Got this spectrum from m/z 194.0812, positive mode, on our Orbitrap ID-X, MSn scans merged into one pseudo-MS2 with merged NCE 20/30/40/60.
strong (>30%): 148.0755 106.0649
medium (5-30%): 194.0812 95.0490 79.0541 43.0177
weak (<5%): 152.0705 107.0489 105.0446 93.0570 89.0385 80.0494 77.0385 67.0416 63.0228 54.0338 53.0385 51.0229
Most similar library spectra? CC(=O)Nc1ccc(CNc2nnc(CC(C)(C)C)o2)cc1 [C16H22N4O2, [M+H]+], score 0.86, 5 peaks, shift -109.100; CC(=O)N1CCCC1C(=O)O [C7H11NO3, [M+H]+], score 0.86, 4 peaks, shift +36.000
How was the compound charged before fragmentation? [M+H]+
Formula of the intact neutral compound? C10H11NO3
Which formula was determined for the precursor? C10H12NO3+
Assigned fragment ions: 148.0755 C9H10NO+; 106.0649 C7H8N+; 79.0541 C6H7+; 77.0385 C6H5+; 43.0177 C2H3O+
Is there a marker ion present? 77.0385 = phenyl
How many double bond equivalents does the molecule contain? 6
Any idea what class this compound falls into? Benzenoids > Benzene and substituted derivatives
Structural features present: carboxylic acid, amide, benzene ring
Chemical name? actarit
Please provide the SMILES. CC(=O)Nc1ccc(CC(=O)O)cc1
